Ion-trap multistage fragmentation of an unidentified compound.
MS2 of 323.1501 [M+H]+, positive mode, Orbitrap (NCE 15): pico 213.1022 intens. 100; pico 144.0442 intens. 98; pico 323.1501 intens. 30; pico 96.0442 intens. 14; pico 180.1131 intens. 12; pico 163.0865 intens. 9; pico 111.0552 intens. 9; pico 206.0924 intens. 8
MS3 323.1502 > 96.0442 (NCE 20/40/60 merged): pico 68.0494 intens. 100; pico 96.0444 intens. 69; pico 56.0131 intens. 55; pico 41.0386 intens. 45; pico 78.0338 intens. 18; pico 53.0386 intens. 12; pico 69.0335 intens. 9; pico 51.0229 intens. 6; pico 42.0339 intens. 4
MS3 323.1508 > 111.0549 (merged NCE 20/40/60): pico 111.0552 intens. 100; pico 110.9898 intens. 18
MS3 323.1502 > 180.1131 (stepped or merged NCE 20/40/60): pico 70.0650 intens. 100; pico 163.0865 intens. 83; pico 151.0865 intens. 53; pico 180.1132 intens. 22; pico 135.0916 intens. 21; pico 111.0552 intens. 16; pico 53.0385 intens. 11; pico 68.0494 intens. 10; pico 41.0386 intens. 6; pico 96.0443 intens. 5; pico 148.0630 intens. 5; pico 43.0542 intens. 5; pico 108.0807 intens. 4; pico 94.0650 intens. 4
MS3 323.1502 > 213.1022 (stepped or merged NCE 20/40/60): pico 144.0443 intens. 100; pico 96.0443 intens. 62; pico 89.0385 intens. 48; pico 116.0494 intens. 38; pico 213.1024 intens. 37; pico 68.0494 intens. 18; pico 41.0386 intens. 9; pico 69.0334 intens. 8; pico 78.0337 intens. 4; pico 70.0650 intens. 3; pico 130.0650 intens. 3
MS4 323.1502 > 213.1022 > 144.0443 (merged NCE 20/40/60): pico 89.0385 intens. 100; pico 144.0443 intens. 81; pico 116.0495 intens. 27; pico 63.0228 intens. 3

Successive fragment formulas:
C18H19N4O2+ -(C13H13N3O)-> C5H6NO+
C18H19N4O2+ -(C13H12N2O)-> C5H7N2O+
C18H19N4O2+ -(C9H5NO)-> C9H14N3O+
C18H19N4O2+ -(C5H6N2O)-> C13H13N2O+ -(C4H7N)-> C9H6NO+
{"formula": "C18H18N4O2", "smiles": "Cc1ccc(OC2CCN(C(=O)c3cc4ccccc4[nH]3)C2)nn1"}
